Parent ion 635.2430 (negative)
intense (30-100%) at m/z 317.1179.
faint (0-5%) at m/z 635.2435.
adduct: [2M-H]-
formula: C13H22N2O5S
instrument: Bruker timsTOF Pro 2
collision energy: 20 eV
ccs: 239.2
